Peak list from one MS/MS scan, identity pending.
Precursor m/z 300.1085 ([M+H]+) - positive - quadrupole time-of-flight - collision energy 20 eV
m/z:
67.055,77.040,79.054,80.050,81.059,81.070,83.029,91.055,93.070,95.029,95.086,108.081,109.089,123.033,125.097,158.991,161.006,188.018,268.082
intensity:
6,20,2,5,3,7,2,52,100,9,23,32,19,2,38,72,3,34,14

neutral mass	299.0991
precursor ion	C14H19FNO3S+
formula	C14H18FNO3S
rdbe	6
smiles	COC1CC(NS(=O)(=O)c2ccccc2F)C12CCC2
